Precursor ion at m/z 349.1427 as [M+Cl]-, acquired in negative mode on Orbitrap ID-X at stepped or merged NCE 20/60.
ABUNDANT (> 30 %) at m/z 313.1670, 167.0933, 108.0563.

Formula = C17H22N4O2
Neutral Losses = ClH (hydrogen chloride) to 313.1670
Smiles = N(C(=O)Cc1ccc(C)c(C)c1)C1COCC1c1n[nH]c(C)n1
Name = rac-2-(3,4-dimethylphenyl)-N-[(3R,4R)-4-(5-methyl-1H-1,2,4-triazol-3-yl)oxolan-3-yl]acetamide
